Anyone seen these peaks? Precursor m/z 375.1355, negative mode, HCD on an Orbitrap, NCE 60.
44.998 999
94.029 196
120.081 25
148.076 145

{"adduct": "[M+HCOO]-", "candidate_formulas": "C10H23FN4O5S (-0.1 ppm), C14H18N8S (-0.7 ppm), C15H24Cl2N4 (-1.5 ppm), C18H19FN2O3 (-2.0 ppm); 31 CHNOPSFCl formulas within 5 ppm", "formula": "C18H19FN2O3", "smiles": "COc1cc(=O)n2c(c1C(=O)NCc1ccc(F)cc1)CCCC2"}
